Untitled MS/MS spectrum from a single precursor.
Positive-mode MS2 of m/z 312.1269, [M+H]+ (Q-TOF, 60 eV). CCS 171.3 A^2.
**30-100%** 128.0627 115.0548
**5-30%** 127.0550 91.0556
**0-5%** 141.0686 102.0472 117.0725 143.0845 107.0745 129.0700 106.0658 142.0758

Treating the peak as [M+H]+ leaves a neutral of 312.1269 - 1.0073 = 311.1196 Da.
Of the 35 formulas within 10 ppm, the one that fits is C15H21NO4S (+1.6 ppm, RDBE 6).
Key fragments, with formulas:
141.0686 C11H9+, loss of C4H13NO4S
128.0627 C10H8+, loss of C5H14NO4S
127.0550 C10H7+, loss of C5H15NO4S
115.0548 C9H7+, loss of C6H15NO4S
102.0472 C8H6+, loss of C7H16NO4S
Compound: 2-(ethanesulfonyl)-N-{[(2R,3S)-2-phenyloxolan-3-yl]methyl}acetamide. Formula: C15H21NO4S. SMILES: CCS(=O)(=O)CC(=O)NCC1CCOC1c1ccccc1.
